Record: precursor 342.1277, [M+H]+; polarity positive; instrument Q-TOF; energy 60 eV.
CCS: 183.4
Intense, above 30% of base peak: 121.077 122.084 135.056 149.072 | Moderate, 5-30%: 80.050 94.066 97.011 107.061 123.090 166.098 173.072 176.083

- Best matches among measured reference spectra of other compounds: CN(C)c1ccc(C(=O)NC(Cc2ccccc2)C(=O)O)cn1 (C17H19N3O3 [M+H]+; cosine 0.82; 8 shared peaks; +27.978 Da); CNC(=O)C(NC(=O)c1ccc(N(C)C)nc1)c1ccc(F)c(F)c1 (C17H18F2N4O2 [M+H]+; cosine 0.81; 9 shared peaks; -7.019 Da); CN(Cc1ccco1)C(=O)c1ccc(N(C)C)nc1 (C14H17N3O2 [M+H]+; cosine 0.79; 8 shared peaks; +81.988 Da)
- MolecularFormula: C18H19N3O2S
- What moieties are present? amide, pyridine, furan, thiophene
- Resolved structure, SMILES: c1ccoc1CN(Cc1cccs1)C(=O)c1ccc(N(C)C)nc1
